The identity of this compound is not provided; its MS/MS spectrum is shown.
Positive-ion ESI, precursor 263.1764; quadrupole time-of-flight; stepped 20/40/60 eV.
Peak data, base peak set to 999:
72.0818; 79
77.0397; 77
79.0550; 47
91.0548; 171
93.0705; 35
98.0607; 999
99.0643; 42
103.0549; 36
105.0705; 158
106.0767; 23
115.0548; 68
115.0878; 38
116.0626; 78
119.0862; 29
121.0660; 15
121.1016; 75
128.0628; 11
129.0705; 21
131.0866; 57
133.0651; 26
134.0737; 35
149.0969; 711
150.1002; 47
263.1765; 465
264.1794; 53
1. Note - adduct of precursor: [M+H]+
2. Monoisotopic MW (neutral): 262.1681
3. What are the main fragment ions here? 149.0969 C10H13O+, 121.1016 C9H13+, 116.0626 C9H8+, 105.0705 C8H9+, 98.0607 C5H8NO+, 91.0548 C7H7+, 77.0397 C6H5+, 72.0818 C4H10N+
4. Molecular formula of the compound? C15H22N2O2
5. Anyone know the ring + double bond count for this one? 6
6. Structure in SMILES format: Cc1cc(CCNC(=O)N2CCCC2)cc(C)c1O
